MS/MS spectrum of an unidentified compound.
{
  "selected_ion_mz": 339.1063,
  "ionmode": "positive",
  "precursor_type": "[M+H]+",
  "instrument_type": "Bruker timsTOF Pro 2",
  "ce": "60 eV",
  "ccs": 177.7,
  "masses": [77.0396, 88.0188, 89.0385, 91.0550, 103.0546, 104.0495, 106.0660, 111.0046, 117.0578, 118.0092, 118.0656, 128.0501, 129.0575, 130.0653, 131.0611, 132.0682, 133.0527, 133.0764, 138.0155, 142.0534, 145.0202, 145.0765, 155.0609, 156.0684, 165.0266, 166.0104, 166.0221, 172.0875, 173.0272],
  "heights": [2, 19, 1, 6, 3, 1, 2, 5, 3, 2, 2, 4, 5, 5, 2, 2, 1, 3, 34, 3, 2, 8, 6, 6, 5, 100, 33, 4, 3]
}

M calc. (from [M+H]+): 339.1063 - 1.0073 = 338.0990 Da
At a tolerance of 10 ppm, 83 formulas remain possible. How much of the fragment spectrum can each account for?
C15H13F3N4O2 -0.1 ppm, 99%
C16H17F2N2O2P -1.6 ppm, 98%
C13H18N6OS2 +2.0 ppm, 96%
C18H12F2N4O +3.3 ppm, 99%
C8H10F4N10O +4.5 ppm, 99%
In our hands C18H12F2N4O and C15H13F3N4O2 covered the product ions equally; we went with C18H12F2N4O (+3.3 ppm, RDBE 14).
Peak-by-peak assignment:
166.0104 C8H2F2NO+, loss of C10H11N3
165.0266 C8H3F2N2+, loss of C10H10N2O
156.0684 C10H8N2+, loss of C8H5F2N2O
155.0609 C10H7N2+, loss of C8H6F2N2O
145.0765 C9H9N2+, loss of C9H4F2N2O
138.0155 C7H2F2N+, loss of C11H11N3O
111.0046 C6HF2+, loss of C12H12N4O
Matched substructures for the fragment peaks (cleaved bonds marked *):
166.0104 *C(=O)c1c(F)cc(C#N)cc1F
156.0684 *c1ccnn1-c1ccccc1C
155.0609 *c1ccnn1-c1ccccc1C
145.0765 *c1ccccc1-n1nccc1*
Spectrum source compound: Cc1ccccc1-n1nccc1NC(=O)c1c(F)cc(C#N)cc1F, C18H12F2N4O.
